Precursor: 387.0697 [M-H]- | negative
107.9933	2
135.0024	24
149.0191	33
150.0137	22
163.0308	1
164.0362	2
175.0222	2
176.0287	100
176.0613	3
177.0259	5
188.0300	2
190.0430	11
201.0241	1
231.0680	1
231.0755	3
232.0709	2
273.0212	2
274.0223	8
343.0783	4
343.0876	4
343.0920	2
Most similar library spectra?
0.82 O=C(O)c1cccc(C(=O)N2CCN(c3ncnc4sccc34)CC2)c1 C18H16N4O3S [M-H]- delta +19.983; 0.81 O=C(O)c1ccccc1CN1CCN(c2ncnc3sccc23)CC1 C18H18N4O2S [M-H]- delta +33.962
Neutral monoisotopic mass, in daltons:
388.0761
Formula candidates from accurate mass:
C18H17ClN4O2S (+2.3 ppm), C13H22FO8PS (+3.3 ppm), C21H13FN4OS (-6.3 ppm); 201 CHNOPSFCl formulas within 10 ppm
What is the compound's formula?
C18H17ClN4O2S
So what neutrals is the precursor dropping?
CO2 (carbon dioxide) to 343.0783
Anyone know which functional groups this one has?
carboxylic acid, tertiary amine, benzene ring, piperazine, thiophene, pyrimidine, aryl chloride
Identify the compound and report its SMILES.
O=C(O)c1ccc(Cl)c(CN2CCN(c3ncnc4sccc34)CC2)c1
Which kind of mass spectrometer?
Bruker timsTOF Pro 2
Which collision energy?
40 eV
CCS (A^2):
202.1
